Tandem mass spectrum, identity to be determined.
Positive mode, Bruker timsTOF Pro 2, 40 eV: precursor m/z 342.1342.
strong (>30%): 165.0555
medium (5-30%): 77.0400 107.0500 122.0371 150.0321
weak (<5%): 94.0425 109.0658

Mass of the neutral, [M+H]+ basis: 342.1342 - 1.0073 = 341.1269 Da
Candidates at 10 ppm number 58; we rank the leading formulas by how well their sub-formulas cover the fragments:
C12H19N7O3S -0.2 ppm, 100%
C10H21F2N7S2 +0.4 ppm, 100%
C19H19NO5 +1.8 ppm, 100%
Tied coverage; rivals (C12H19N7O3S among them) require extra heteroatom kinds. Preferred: C19H19NO5, +1.8 ppm, RDBE 11.
Top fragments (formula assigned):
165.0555 C9H9O3+, loss of C10H11NO2
122.0371 C7H6O2+, loss of C12H14NO3
109.0658 C7H9O+, loss of C12H11NO4
107.0500 C7H7O+, loss of C12H13NO4
77.0400 C6H5+, loss of C13H15NO5; phenyl
Putative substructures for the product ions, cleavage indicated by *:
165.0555 *C(=O)c1cc(OC)ccc1OC
It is 2-(2,5-dimethoxybenzoyl)-1,2,3,4-tetrahydroisoquinoline-5-carboxylic acid, C19H19NO5; SMILES string COc1ccc(OC)c(C(=O)N2CCc3c(cccc3C(=O)O)C2)c1.
